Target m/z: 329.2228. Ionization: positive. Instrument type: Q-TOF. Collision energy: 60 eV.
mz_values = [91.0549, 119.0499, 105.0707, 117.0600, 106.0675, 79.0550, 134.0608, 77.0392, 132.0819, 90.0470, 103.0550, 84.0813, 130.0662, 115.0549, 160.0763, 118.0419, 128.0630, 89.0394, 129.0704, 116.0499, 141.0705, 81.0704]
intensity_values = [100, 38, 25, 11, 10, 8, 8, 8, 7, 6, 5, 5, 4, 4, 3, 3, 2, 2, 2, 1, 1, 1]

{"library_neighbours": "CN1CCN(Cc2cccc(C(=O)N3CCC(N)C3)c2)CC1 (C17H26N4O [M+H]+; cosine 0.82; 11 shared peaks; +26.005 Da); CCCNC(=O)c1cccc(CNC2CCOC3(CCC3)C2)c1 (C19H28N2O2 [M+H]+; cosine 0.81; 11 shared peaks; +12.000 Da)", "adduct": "[M+H]+", "neutral_mass": "328.2151", "candidate_formulas": "C11H30FN6O2P (+1.0 ppm), C20H28N2O2 (+1.4 ppm), C17H29FN2O3 (-2.1 ppm), C17H32N2O2S (-8.9 ppm), C16H24N8 (+9.5 ppm); 19 CHNOPSFCl formulas within 10 ppm", "formula": "C20H28N2O2", "fragments": "134.0608 C8H8NO+, 132.0819 C9H10N+, 119.0499 C8H7O+, 117.0600 C8H7N+, 106.0675 C7H8N+, 91.0549 C7H7+, 79.0550 C6H7+, 77.0392 C6H5+", "smiles": "N1(Cc2cccc(C(=O)NC3COCC3C3CC3)c2)CCCCC1"}
